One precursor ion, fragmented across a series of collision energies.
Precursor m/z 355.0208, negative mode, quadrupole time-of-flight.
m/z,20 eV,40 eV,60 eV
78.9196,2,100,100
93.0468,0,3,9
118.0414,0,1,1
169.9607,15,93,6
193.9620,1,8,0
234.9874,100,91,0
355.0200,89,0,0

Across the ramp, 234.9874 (C10H8BrN2-) is the base peak at the low end and 78.9196 (Br-) at the high end.
Adduct: [M-H]-
Fragments: 234.9874 C10H8BrN2-, 78.9196 Br-
Formula: C16H13BrN4O
Smiles: c1cc(Br)ccc1-n1ncc(C(=O)Nc2cccnc2)c1C
